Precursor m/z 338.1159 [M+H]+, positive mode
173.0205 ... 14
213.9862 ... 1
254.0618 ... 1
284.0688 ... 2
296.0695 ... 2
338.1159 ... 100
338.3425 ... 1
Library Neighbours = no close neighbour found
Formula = C18H15F4NO
Precursor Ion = C18H16F4NO+
Rdbe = 10
Groups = amide, benzene ring, trifluoromethyl, aryl fluoride
Smiles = C(F)(F)(F)c1cccc(C(=O)N2c3ccc(F)cc3CCC2C)c1
Instrument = Orbitrap ID-X
Collision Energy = NCE 20%
